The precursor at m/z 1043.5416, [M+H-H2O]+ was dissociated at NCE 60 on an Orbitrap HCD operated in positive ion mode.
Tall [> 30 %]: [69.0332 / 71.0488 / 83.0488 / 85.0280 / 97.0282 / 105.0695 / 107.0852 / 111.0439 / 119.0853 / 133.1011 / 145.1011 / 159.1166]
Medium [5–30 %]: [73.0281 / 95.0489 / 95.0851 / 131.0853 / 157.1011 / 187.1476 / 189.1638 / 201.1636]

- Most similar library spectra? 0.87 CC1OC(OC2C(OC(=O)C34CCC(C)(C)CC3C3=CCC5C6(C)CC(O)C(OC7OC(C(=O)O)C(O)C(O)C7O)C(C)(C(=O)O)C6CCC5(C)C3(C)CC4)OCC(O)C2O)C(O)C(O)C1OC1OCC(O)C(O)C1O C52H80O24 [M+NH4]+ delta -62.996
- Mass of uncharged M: 1060.5454
- Empirical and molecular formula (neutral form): C52H84O22
- Structure, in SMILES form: C1(O)C(O)C(C)OC(OC2C(O)COC(OC3C(C)OC(OC4C(OC(=O)C56CCC(C)(C)CC5C5=CCC7C8(C)CC(O)C(O)C(C)(CO)C8C(O)CC7(C)C5(C)CC6)OCC(O)C4O)C(O)C3O)C2O)C1O
